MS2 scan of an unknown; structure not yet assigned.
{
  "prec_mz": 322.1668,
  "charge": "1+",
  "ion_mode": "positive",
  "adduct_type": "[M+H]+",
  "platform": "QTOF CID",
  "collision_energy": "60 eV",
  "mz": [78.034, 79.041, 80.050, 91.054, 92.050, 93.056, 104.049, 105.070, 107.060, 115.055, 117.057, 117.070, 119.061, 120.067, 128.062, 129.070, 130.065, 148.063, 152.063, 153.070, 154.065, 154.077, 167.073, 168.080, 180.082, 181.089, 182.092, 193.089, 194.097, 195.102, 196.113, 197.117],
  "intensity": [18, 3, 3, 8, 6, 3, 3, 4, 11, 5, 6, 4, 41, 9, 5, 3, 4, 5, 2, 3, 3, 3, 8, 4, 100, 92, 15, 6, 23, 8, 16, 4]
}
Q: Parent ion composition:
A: C18H20N5O+
Q: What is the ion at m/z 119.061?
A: C7H7N2+
Q: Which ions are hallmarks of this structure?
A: 91.054 = benzyl/tropylium
Q: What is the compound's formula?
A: C18H19N5O
Q: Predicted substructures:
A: amide, benzene ring, pyridine
Q: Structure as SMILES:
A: Cc1ccc(CC(NC(=O)Cn2cncn2)c2ccccn2)cc1
